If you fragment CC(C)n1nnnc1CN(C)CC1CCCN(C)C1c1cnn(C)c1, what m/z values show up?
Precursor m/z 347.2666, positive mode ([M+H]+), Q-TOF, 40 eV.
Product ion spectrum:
97.077	100
168.125	53
95.061	53
135.092	41
192.150	24
110.097	13
99.067	9
161.108	8
CCS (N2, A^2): 184.8
